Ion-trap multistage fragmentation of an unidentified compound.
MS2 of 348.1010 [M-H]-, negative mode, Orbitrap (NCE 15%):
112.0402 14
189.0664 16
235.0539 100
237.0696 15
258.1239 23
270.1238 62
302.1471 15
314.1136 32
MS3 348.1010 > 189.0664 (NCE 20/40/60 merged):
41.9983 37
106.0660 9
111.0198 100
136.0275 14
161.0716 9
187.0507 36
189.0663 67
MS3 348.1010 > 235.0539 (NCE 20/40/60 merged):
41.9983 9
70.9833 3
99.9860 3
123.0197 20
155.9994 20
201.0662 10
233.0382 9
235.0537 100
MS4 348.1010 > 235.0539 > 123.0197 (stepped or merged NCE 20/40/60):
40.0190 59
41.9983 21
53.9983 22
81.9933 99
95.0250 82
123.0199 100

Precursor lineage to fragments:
C16H18N3O4S- -(C6H9NO2S)-> C10H9N2O2-
C16H18N3O4S- -(C5H7NO2)-> C11H11N2O2S- -(C6H8S)-> C5H3N2O2-
Question: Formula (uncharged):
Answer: C16H19N3O4S
Question: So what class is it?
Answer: Organic acids and derivatives > Carboxylic acids and derivatives > Amino acids, peptides, and analogues
Question: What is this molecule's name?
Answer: cephradine
Question: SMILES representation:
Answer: CC1=C(C(=O)O)N2C(=O)C(NC(=O)C(N)C3=CCC=CC3)C2SC1
